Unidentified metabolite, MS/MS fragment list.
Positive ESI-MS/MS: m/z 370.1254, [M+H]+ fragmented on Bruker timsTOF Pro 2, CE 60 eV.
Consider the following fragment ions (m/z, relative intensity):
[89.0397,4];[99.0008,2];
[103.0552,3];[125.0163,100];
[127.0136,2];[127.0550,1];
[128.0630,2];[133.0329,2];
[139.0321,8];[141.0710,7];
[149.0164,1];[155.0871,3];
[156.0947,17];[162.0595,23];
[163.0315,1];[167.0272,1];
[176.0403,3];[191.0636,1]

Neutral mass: 369.1165
Determine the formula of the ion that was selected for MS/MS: C18H25ClNO3S+
Annotate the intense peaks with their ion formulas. 162.0595 C6H12NO2S+; 156.0947 C12H12+; 125.0163 C7H6Cl+
Q: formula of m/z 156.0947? C12H12+
Loss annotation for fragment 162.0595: C12H13ClO
Diagnostic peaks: 125.0163 = chlorobenzyl
Formula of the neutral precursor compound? C18H24ClNO3S
RDBE: 7
Functional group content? amide, benzene ring, pyrrolidine, aryl chloride
Structural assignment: CC(C)(CC(=O)N1CC2CCS(=O)(=O)C2C1)Cc1ccc(Cl)cc1
Name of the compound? (3aS,6aS)-5-[4-(4-chlorophenyl)-3,3-dimethylbutanoyl]-hexahydro-2H-1lambda6-thieno[2,3-c]pyrrole-1,1-dione
